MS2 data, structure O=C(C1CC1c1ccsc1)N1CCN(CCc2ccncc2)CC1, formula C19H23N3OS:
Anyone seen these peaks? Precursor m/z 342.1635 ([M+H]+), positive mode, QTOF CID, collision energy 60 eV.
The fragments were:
70.0649 6
77.0388 10
79.0545 25
89.0389 11
97.0109 6
99.0922 12
107.0492 19
123.0272 100
133.0109 69
150.0136 5
151.0217 62
Ion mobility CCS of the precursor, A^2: 172.2
